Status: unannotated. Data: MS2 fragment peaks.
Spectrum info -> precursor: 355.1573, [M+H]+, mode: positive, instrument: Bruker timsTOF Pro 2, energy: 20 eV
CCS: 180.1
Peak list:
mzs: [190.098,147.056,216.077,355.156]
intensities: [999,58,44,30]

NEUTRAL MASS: 354.1492
PRECURSOR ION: C19H20FN4O2+
FRAGMENTS: 216.077 C11H10N3O2+
FORMULA: C19H19FN4O2
RDBE: 12
GROUPS: urea, benzene ring, pyrimidine, aryl fluoride
SMILES: CN(Cc1nc2ccccc2c(=O)[nH]1)C(=O)NCCc1ccccc1F
